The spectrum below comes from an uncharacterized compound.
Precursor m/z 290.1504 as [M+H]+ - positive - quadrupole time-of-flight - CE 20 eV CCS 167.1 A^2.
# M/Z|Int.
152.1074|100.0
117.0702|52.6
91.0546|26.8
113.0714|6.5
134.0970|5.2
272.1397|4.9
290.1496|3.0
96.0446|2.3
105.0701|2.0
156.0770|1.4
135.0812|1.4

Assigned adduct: [M+H]+. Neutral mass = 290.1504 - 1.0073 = 289.1431 Da.
A 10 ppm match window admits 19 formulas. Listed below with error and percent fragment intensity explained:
C15H19N3O3 +1.7 ppm, 100%
C12H20FN3O4 -2.3 ppm, 74%
C9H20N7O2P +5.2 ppm, 100%
C8H16FN9O2 +7.0 ppm, 100%
Tied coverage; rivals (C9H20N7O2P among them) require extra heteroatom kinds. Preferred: C15H19N3O3, +1.7 ppm, RDBE 8.
Candidate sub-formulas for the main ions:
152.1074 C9H14NO+, loss of C6H6N2O2
134.0970 C9H12N+, loss of C6H8N2O3
117.0702 C9H9+, loss of C6H11N3O3
113.0714 C5H9N2O+, loss of C10H11NO2
91.0546 C7H7+, loss of C8H13N3O3; benzyl/tropylium
Annotated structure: 1-[(2S)-1-hydroxy-3-phenylpropan-2-yl]-3-[(3-methyl-1,2-oxazol-5-yl)methyl]urea (C15H19N3O3), Cc1cc(CNC(=O)NC(CO)Cc2ccccc2)on1
